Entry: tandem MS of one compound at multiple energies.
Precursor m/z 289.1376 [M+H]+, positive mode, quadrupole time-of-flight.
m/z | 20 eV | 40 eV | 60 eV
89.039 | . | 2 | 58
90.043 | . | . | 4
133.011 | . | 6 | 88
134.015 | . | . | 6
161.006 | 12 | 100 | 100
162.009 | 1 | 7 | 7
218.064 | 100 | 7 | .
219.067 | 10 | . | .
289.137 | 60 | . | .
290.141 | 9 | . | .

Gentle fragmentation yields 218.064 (C12H12NOS+) as the main ion, while stronger fragmentation makes 161.006 (C9H5OS+) the main ion.
{"fragments": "218.064 C12H12NOS+; 161.006 C9H5OS+; 133.011 C8H5S+", "formula": "C16H20N2OS", "smiles": "CC(CNC(=O)c1cc2ccccc2s1)N1CCCC1"}
